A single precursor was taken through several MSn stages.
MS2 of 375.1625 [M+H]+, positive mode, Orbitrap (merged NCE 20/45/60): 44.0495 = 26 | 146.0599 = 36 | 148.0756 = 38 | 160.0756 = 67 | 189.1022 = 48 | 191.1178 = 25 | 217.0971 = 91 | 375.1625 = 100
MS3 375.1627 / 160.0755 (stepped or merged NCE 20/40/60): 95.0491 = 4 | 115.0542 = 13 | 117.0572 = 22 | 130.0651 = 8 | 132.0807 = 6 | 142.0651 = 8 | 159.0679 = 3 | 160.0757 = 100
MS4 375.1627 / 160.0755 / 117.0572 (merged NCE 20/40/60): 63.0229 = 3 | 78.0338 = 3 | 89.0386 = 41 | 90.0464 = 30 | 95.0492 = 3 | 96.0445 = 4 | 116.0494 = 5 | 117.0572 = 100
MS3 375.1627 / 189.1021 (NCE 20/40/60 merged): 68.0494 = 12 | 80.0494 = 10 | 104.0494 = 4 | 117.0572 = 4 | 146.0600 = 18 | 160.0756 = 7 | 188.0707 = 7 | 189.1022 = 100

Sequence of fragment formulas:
C19H21F2N4O2+, minus C9H11F2N3O gives C10H10NO+, minus C2H3O gives C8H7N+
C19H21F2N4O2+, minus C8H8F2N2O gives C11H13N2O+
Anyone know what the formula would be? C19H20F2N4O2
Structure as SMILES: C12CC(CN(C(=O)NC(C)c3c(F)cncc3F)C1)c1cccc(=O)n1C2
